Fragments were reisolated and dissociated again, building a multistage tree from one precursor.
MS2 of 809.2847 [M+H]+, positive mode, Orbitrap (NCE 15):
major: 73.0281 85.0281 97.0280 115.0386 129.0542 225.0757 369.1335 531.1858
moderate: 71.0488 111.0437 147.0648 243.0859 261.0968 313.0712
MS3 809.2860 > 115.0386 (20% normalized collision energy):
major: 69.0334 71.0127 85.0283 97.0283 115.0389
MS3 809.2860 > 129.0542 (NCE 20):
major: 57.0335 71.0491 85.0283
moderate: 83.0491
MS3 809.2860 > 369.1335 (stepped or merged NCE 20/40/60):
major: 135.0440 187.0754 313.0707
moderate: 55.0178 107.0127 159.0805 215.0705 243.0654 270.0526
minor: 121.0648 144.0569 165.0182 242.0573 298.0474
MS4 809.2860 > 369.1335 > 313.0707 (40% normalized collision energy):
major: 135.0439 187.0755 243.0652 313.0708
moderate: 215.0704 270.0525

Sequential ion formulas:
C38H49O19+ -(C33H42O16)-> C5H7O3+
C38H49O19+ -(C32H40O16)-> C6H9O3+
C38H49O19+ -(C17H28O13)-> C21H21O6+ -(C4H8)-> C17H13O6+
Q: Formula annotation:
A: C38H48O19
Q: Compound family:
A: Phenylpropanoids and polyketides > Flavonoids > Flavonoid glycosides
Q: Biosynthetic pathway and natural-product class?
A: Shikimates and Phenylpropanoids > Flavonoids
Q: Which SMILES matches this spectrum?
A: COc1ccc(-c2oc3c(CC=C(C)C)c(OC4OC(CO)C(O)C(O)C4O)cc(O)c3c(=O)c2OC2OC(C)C(O)C(O)C2OC2OCC(O)C(O)C2O)cc1
Q: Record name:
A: Epimedin B
Q: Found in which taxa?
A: Epimedium sagittatum, Epimedium diphyllum, Vancouveria hexandra, Epimedium brevicornu and others
